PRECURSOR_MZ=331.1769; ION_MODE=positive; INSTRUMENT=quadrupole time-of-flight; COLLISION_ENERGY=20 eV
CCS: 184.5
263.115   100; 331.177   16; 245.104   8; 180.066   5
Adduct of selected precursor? [M+H]+
Monoisotopic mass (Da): 330.1692
Which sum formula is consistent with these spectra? C17H22N4O3
Can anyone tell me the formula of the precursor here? C17H23N4O3+
Annotated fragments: 263.115 C12H15N4O3+, 245.104 C12H13N4O2+, 180.066 C9H10NO3+
Present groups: amide; pyrazole
Top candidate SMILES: CC(C1CC1)n1nccc1NC(=O)c1coc(C2CCOCC2)n1
